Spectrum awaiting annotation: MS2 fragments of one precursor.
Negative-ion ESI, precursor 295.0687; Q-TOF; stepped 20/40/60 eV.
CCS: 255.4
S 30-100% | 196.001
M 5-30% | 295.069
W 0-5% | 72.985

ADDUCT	[M-H]-
NEUTRAL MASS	296.0766
FORMULA	C12H16N4OS2
RDBE	7
GROUPS	urea; thiophene
SMILES	CCC(C)NC(=O)Nc1nc(-c2sccc2C)ns1
